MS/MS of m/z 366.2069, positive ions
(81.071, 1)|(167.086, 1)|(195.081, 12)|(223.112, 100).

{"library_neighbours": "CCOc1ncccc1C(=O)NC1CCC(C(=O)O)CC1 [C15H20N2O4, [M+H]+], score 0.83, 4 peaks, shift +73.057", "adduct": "[M+H]+", "formula": "C23H27NO3", "precursor_ion": "C23H28NO3+", "fragments": "223.112 C16H15O+; 195.081 C14H11O+", "smiles": "O=C(NCc1ccc(-c2ccc3c(c2)CCCO3)cc1)C1CCC(O)CC1", "instrument": "Bruker timsTOF Pro 2", "collision_energy": "40 eV", "ccs": "205.3"}
